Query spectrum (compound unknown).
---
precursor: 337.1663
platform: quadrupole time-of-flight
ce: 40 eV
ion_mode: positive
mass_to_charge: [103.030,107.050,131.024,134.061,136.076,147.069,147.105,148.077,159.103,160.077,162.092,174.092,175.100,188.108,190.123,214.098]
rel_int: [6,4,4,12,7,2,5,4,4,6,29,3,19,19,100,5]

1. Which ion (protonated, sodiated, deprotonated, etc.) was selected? [M+H]+
2. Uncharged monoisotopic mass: 336.1586
3. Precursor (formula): C19H21N4O2+
4. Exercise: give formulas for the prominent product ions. 190.123 C12H16NO+, 188.108 C12H14NO+, 175.100 C9H11N4+, 162.092 C10H12NO+, 160.077 C10H10NO+, 136.076 C8H10NO+, 134.061 C8H8NO+, 103.030 C6H3N2+
5. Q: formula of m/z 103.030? C6H3N2+
6. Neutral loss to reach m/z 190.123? C7H5N3O
7. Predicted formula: C19H20N4O2
8. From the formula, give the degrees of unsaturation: 12
9. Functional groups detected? amide, methoxy, aniline nitrogen, nitrile, benzene ring, pyridine, piperidine
10. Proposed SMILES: c1cc(OC)cc(N2CCCC(NC(=O)c3ccc(C#N)cn3)C2)c1
